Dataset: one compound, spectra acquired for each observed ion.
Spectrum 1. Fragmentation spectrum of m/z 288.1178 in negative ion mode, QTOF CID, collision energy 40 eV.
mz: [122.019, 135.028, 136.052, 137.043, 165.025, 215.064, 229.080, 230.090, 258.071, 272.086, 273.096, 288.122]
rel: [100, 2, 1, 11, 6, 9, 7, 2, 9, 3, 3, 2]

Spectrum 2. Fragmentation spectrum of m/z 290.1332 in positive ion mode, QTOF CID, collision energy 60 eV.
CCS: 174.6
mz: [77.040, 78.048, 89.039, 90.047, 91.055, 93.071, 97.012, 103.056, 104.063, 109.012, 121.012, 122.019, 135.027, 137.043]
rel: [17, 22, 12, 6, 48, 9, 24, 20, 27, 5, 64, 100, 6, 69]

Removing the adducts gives 289.1251 from 288.1178 as [M-H]-; 289.1259 from 290.1332 as [M+H]+.
1. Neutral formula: C15H19N3OS
2. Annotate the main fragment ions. from the [M-H]- precursor, 273.096 C14H15N3OS-; 258.071 C13H12N3OS-; 165.025 C8H7NOS-; 137.043 C8H9S-; 122.019 C7H6S-
3. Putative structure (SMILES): CSc1ccc(C)c(C(=O)Nc2c(C)c(C)nn2C)c1
